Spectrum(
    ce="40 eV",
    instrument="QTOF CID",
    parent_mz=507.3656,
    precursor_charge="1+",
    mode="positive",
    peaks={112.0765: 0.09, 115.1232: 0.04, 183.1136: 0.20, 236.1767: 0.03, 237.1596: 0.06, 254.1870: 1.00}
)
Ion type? [2M+H]+. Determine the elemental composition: C13H23N3O2. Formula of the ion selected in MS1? C26H47N6O4+. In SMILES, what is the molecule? CC1CC(=O)NC(C(=O)N2CCNC(C)(C)C2)C1.
